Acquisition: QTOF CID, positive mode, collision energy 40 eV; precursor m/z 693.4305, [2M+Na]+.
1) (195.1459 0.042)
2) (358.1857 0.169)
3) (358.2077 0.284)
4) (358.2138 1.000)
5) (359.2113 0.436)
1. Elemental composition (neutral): C18H29N3O3
